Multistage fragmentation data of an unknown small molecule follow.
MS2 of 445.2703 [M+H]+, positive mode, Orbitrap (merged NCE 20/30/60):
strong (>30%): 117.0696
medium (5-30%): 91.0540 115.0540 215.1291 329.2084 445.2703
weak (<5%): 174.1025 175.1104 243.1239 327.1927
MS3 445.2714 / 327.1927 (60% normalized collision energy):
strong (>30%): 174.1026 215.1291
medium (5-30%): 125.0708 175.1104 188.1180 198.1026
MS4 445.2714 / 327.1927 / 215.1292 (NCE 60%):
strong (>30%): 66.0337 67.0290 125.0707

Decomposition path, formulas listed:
C26H33N6O+, minus C9H10 gives C17H23N6O+, minus C5H8N2O gives C12H15N4+
Which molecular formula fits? C26H32N6O. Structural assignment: c1ccc(C=CCN2CCN(C(=O)Cc3c(C)nn(-c4nc(C)cc(C)n4)c3C)CC2)cc1.
